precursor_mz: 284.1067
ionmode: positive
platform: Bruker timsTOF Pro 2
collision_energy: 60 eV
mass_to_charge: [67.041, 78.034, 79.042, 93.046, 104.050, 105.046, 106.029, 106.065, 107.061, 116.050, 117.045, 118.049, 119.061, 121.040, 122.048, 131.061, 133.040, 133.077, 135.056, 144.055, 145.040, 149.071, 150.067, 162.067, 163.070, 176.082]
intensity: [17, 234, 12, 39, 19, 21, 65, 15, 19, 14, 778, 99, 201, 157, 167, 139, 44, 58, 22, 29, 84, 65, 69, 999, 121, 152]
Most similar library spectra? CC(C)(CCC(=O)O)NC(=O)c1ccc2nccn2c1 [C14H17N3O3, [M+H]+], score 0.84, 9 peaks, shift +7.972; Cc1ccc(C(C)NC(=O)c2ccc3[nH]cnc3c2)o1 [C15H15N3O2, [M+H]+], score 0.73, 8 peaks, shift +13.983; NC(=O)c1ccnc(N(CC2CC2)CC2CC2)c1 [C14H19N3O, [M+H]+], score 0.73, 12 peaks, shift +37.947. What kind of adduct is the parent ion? [M+H]+. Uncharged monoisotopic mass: 283.0991. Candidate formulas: C12H17N3O3S (+1.3 ppm), C10H19F2N3S2 (+2.0 ppm), C9H18FN3O4S (-2.8 ppm), C9H19Cl2N5O (+9.7 ppm); 31 CHNOPSFCl formulas within 10 ppm. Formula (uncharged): C12H17N3O3S. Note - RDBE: 6. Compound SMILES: CC1CN(c2ccc(C(N)=O)cn2)CC(C)S1(=O)=O.
